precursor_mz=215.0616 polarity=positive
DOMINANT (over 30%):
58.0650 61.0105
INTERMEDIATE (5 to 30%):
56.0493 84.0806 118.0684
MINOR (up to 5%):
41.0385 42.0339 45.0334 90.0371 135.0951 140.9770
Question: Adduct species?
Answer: [M+H]+
Question: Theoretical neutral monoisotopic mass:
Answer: 214.0541
Question: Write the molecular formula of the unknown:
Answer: C5H15N2O3PS
Question: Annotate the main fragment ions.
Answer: 84.0806 C5H10N+, 61.0105 C2H5S+, 58.0650 C3H8N+
Question: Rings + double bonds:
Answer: 0
Question: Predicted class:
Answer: Organophosphorus compounds / Organothiophosphorus compounds
Question: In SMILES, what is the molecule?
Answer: NCCCNCCSP(=O)(O)O
Question: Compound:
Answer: amifostine
Question: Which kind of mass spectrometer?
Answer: Orbitrap ID-X
Question: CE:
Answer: NCE 60
